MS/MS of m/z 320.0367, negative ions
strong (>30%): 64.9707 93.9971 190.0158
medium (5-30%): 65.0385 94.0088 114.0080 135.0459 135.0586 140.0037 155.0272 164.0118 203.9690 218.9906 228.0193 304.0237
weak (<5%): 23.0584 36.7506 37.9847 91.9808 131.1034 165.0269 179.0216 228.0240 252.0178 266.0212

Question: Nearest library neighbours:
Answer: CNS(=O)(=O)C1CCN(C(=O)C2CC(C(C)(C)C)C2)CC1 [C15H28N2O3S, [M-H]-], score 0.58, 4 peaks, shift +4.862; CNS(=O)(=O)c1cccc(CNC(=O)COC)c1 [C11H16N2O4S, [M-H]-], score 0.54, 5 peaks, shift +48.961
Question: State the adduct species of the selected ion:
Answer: [M-H]-
Question: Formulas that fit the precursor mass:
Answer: C12H16ClNO5S (+0.6 ppm), C13H8F5NO3 (+4.8 ppm), C8H9F2N7O3S (-4.9 ppm); 84 CHNOPSFCl formulas within 10 ppm
Question: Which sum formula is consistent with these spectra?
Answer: C12H16ClNO5S
Question: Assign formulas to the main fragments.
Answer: 155.0272 C8H8ClO-; 93.9971 CH4NO2S-; 64.9707 HO2S-
Question: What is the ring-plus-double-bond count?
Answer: 5
Question: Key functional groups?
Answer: carboxylic acid; methoxy; sulfonamide; benzene ring; aryl chloride
Question: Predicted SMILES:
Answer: COCc1cc(Cl)cc(S(=O)(=O)N(C)C(C)C(=O)O)c1
Question: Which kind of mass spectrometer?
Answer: Bruker timsTOF Pro 2
Question: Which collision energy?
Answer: 60 eV
Question: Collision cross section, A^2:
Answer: 167.2
